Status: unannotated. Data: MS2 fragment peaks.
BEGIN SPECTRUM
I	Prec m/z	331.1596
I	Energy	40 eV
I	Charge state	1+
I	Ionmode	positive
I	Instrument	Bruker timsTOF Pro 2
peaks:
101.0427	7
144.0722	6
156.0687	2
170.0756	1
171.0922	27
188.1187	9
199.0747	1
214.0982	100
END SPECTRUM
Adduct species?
[M+H]+
State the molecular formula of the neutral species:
C17H22N4OS
Compound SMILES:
CC(NC(=O)NC1CCSCC1)c1cccc(-n2ccnc2)c1
